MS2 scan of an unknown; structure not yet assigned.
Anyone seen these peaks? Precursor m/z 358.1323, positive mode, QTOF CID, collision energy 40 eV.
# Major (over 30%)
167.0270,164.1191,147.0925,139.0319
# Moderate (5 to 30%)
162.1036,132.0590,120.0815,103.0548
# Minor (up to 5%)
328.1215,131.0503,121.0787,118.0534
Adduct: [M+H]+
Formula: C19H20ClN3O2
Smiles: O=C(C1COc2ccc(Cl)cc2C1)N1CCC(c2ccncn2)CC1
